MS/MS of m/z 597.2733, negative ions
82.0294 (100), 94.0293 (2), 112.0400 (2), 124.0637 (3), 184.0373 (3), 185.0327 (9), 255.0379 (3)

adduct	[M-H]-
candidate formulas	C31H39FN4O7 (+0.5 ppm), C21H40F2N10O6S (-2.6 ppm), C23H38N10O9 (-2.9 ppm), C24H50ClF2N2O6PS (+3.7 ppm); 261 CHNOPSFCl formulas within 5 ppm
formula	C31H39FN4O7
fragments	124.0637 C6H8N2O-, 82.0294 C4H4NO-
class	Carboxylic acids and derivatives / Carboxylic acid derivatives
groups	ester, amide, lactam, ketone, benzene ring, aryl fluoride
name	Rupintrivir
smiles	CCOC(=O)C=CC(CC1CCNC1=O)NC(=O)C(CC(=O)C(NC(=O)c1cc(C)on1)C(C)C)Cc1ccc(F)cc1
instrument	Orbitrap ID-X
collision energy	NCE 60%
